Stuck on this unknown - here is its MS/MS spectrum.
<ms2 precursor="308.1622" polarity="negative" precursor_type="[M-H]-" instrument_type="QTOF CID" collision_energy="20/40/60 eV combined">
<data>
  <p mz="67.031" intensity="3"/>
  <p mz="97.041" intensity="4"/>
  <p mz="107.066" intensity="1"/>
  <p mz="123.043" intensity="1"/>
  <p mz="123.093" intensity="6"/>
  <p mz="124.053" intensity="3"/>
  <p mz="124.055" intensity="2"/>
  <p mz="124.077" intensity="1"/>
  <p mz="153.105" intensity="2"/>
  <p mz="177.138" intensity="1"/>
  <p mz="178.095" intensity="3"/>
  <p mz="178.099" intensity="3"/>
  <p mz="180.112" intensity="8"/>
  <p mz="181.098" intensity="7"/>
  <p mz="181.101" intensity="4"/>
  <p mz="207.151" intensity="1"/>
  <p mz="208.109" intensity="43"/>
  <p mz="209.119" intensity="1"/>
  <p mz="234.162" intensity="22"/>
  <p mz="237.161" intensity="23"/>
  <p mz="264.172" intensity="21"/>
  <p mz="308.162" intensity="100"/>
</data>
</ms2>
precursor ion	C15H22N3O4-
formula	C15H23N3O4
groups	carboxylic acid, amide, pyrazole
smiles	CC(C)(C)n1cc(C(=O)N(CC(=O)O)C2CCOCC2)cn1
